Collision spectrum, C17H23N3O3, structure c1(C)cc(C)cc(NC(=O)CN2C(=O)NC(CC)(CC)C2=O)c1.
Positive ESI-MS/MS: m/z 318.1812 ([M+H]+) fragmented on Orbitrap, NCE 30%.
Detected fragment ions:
strong (>30%): 141.1021 169.0971 187.1077
medium (5-30%): 98.0963 122.0963 197.0920 300.1707
